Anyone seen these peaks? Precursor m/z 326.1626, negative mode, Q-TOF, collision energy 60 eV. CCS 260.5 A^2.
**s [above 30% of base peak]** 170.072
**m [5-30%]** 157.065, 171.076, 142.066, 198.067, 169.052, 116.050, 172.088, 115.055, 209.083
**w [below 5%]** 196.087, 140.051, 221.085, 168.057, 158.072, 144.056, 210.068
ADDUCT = [M-H]-
CANDIDATE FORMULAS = C17H21N5O2 (+1.1 ppm), C14H25ClF3N3 (+3.0 ppm), C11H23F2N5O4 (-5.9 ppm), C9H26ClN9S (-6.6 ppm); 30 CHNOPSFCl formulas within 10 ppm
FORMULA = C17H21N5O2
NAME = N-cyclopropyl-2-[(2S,4R)-4-hydroxy-2-(5-phenyl-1H-1,2,4-triazol-3-yl)pyrrolidin-1-yl]acetamide
SMILES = O=C(CN1CC(O)CC1c1n[nH]c(-c2ccccc2)n1)NC1CC1
